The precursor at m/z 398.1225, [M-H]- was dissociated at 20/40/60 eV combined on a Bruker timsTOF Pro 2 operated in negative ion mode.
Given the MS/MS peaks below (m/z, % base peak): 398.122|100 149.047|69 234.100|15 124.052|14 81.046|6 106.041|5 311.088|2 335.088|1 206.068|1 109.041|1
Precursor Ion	C17H16N7O5-
Fragments	234.100 C10H12N5O2-, 149.047 C6H5N4O-, 124.052 C5H6N3O-, 106.041 C5H4N3-, 81.046 C4H5N2-
Formula	C17H17N7O5
Rdbe	13
Smiles	Cn1cc(-c2nc(C3COCCN3C(=O)Nc3cccc([N+](=O)[O-])c3)no2)cn1
